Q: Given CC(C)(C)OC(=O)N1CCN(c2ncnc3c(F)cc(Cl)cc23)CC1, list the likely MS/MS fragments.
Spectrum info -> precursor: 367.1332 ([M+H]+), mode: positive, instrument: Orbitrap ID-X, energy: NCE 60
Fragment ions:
ProductMz;Abund;ion
56.0494;0.05;C3H6N+
70.0649;0.03;C4H8N+
71.0602;0.04;
85.0758;0.14;C4H9N2+
183.0119;0.26;C8H5ClFN2+
197.0275;0.21;
198.0230;0.04;C8H6ClFN3+
224.0387;0.58;C10H8ClFN3+
267.0808;1.00;C12H13ClFN4+
311.0708;0.03;C13H13ClFN4O2+
